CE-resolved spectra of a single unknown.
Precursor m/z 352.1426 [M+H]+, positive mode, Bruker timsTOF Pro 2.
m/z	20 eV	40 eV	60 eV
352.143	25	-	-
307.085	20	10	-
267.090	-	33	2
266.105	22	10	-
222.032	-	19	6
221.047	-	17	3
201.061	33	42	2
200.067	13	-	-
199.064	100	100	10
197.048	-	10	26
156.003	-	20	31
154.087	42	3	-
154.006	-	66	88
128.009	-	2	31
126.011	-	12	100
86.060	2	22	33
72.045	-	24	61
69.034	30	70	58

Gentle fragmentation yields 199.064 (C9H12ClN2O+) as the main ion, while stronger fragmentation makes 126.011 (C6H5ClN+) the main ion.
What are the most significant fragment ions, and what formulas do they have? 307.085 C15H16ClN2O3+; 267.090 C13H16ClN2O2+; 266.105 C13H17ClN3O+; 222.032 C11H9ClNO2+; 221.047 C11H10ClN2O+; 199.064 C9H12ClN2O+; 197.048 C9H10ClN2O+; 154.087 C8H12NO2+. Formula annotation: C17H22ClN3O3. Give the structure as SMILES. Clc1ccc(NC(=O)CCCNC(=O)C2CC2)cc1C(=O)N(C)C.
